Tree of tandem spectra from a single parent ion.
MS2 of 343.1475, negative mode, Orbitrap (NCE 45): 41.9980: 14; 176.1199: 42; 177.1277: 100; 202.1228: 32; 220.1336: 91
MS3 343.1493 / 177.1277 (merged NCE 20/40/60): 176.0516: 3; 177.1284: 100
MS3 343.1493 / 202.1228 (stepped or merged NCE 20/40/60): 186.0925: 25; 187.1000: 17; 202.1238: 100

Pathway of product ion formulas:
C19H23N2O2S-, minus C7H6N2OS gives C12H17O-
C19H23N2O2S-, minus C6H7NOS gives C13H16NO-
ADDUCT: [M-H]-
FORMULA: C19H24N2O2S
SMILES: Cc1ccsc1C=NNC(=O)c1cc(C(C)C)cc(C(C)C)c1O
